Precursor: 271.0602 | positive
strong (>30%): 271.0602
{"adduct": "[M+H]+", "neutral_mass": "270.0528", "candidate_formulas": "C15H10O5 (+0.4 ppm), C7H12ClFN4O4 (-0.7 ppm), C7H14N2O7S (+2.8 ppm), C9H11N4O4P (+4.2 ppm); 19 CHNOPSFCl formulas within 5 ppm", "formula": "C15H10O5", "instrument": "Orbitrap ID-X", "collision_energy": "NCE 20%"}
